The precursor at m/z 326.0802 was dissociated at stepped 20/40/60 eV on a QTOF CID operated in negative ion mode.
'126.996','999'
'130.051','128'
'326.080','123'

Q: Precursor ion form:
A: [M-H]-
Q: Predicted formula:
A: C15H18ClNO5
Q: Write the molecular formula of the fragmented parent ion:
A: C15H17ClNO5-
Q: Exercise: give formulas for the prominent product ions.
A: 130.051 C5H8NO3-; 126.996 C6H4ClO-
Q: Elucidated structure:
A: O=C(O)C1COCCN1C(=O)CCCOc1ccccc1Cl
